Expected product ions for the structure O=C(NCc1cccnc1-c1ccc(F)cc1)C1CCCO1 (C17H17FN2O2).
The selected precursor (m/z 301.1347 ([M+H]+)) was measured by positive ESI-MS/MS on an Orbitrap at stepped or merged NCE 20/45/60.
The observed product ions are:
301.135 999
186.071 708
71.049 163
185.063 162
203.098 109
188.087 30
159.060 27
166.065 26
43.054 24
201.082 22
